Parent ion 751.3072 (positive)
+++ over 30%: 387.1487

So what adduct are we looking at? [2M+Na]+. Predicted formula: C22H21FN2O2. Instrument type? Bruker timsTOF Pro 2. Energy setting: 40 eV. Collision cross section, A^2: 270.8.
